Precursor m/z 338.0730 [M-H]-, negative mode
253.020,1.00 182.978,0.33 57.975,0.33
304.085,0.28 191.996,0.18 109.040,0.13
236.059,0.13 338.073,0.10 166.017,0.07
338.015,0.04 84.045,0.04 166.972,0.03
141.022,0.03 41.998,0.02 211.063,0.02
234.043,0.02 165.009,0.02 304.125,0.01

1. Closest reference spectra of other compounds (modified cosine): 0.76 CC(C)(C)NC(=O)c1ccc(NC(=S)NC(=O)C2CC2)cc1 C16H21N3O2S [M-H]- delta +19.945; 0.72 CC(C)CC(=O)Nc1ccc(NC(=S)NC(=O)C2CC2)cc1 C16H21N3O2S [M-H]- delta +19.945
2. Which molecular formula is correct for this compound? C15H18ClN3O2S
3. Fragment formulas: 253.020 C11H10ClN2OS-; 182.978 C7H4ClN2S-; 57.975 CNS-
4. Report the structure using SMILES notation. CCCC(=O)Nc1ccc(Cl)c(NC(=S)NC(=O)C2CC2)c1
5. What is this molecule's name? N-{[5-(butanoylamino)-2-chlorophenyl]carbamothioyl}cyclopropanecarboxamide
6. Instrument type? Orbitrap ID-X
7. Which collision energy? stepped or merged NCE 15/20/60
